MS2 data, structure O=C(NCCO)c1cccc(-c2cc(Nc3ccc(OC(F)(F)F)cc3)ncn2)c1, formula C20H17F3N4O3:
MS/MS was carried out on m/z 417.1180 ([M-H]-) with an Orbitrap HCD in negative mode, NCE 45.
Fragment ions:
(84.9900 100.0%) CF3O-, (417.1155 63.3%) C20H16F3N4O3-, (331.1178 53.1%) C17H14F3N4-, (348.1203 43.9%), (330.0836 42.1%), (261.0890 31.2%), (41.9980 19.3%) CNO-, (61.9877 15.1%), (262.0968 14.8%) C16H12N3O-, (165.0213 14.2%), (301.1078 12.6%) C18H13N4O-, (250.0061 8.1%)
